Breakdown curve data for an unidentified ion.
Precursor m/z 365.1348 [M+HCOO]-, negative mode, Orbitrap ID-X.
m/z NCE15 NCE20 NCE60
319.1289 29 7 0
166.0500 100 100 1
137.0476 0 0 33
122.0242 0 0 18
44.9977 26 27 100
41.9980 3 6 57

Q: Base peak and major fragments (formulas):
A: 319.1289 C16H19N2O5-, 137.0476 C7H7NO2-, 122.0242 C6H4NO2-, 41.9980 CNO-
Q: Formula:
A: C16H20N2O5
Q: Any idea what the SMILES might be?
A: O=C(NCC(C)(O)c1ccco1)Nc1cccc(OC)c1OC
